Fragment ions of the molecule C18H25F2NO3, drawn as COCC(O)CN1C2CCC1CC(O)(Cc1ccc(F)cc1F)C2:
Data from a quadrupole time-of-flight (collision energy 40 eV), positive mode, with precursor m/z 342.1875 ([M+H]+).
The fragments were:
strong (>30%): 342.188 [C18H26F2NO3+] 127.036 [C7H5F2+] 266.136 [C15H18F2NO+] 292.151 [C17H20F2NO+]
medium (5-30%): 310.162 [C17H22F2NO2+] 324.177 [C18H24F2NO2+] 140.108 [C8H14NO+] 122.097 [C8H12N+] 79.054 [C6H7+]
weak (<5%): 191.067 [C12H9F2+] 172.134 [C9H18NO2+]
CCS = 175.4
